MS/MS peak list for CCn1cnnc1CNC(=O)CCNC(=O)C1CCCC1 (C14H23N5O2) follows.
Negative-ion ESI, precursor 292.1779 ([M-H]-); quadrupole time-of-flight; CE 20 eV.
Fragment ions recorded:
peakList <- data.frame(mz = c(112.077, 139.063, 151.062, 167.093, 179.094, 196.121, 264.148, 292.178),
  height = c(7, 35, 32, 9, 23, 4, 79, 100),
  annotation = c("C6H10NO-", "C5H7N4O-", "C6H7N4O-", "C7H11N4O-", "C8H11N4O-", "C8H14N5O-", "C12H18N5O2-", "C14H22N5O2-"))
